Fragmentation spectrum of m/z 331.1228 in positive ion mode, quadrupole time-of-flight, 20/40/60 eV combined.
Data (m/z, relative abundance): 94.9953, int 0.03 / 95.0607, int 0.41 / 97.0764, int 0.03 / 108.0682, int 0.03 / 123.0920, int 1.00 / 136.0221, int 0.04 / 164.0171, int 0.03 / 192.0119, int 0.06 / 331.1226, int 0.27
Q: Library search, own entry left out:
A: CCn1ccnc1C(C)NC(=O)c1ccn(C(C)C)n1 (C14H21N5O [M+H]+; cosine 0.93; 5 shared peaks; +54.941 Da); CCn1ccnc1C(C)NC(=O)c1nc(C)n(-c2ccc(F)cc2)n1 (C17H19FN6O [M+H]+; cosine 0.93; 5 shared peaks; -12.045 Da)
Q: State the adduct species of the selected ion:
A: [M+H]+
Q: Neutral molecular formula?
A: C16H18N4O2S
Q: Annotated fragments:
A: 192.0119 C9H6NO2S+; 164.0171 C8H6NOS+; 136.0221 C7H6NS+; 123.0920 C7H11N2+; 108.0682 C6H8N2+; 97.0764 C5H9N2+; 95.0607 C5H7N2+
Q: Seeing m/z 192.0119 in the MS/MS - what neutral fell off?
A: C7H13N3
Q: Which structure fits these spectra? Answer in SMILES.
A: CCn1ccnc1C(C)NC(=O)c1coc(-c2csc(C)n2)c1
